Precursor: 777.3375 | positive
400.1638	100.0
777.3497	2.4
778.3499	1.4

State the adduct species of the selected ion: [2M+Na]+
Composition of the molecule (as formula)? C22H23N3O3
MS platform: Bruker timsTOF Pro 2
Collision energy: 20 eV
Collision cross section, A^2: 273.9
